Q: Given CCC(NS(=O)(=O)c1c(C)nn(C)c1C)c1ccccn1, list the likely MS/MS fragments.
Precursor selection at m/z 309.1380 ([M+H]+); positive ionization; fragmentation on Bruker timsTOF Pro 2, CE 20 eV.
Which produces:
mz,intensity
111.0922,26
120.0812,23
173.0383,6
199.0541,100
309.1386,5
Collision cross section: 169.1
